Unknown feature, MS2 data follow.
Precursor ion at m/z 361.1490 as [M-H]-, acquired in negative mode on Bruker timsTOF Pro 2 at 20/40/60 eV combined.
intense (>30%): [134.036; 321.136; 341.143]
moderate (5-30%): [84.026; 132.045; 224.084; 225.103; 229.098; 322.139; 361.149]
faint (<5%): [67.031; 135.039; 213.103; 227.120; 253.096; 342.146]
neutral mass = 362.1554
precursor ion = C18H19F2N4O2-
fragments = 341.143 C18H18FN4O2-; 321.136 C18H17N4O2-; 134.036 C6H4N3O-
neutral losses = FH (hydrogen fluoride) to 341.143
formula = C18H20F2N4O2
rdbe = 10
groups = amide; benzene ring; pyrazole
smiles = Cc1ccc(C(=O)NCC2CC2)cc1NC(=O)c1ccnn1CC(F)F
